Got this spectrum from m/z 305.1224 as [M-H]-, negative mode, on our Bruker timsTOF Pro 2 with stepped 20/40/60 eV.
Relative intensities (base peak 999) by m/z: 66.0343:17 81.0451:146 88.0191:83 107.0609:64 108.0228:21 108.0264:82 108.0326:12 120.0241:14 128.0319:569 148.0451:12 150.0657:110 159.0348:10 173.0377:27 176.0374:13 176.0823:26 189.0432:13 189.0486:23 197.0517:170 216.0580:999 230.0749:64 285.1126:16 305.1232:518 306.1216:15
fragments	150.0657 C7H8N3O-, 128.0319 C6H4F2N-, 81.0451 C4H5N2-
formula	C15H16F2N4O
smiles	Cc1cc(C(=O)N2CCN(c3cc(F)ccc3F)CC2)[nH]n1
